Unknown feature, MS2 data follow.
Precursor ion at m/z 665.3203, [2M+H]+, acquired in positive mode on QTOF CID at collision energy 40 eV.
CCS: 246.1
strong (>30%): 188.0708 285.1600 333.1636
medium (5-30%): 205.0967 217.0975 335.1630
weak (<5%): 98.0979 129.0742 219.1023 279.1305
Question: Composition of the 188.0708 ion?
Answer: C11H10NO2+
Question: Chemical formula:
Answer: C18H24N2O2S
Question: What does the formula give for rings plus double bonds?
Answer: 8
Question: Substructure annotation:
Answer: amide; lactam; thioether; benzene ring
Question: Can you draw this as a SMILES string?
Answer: CSC1CCCCN(C(=O)c2cccc(N3CCCC3=O)c2)C1
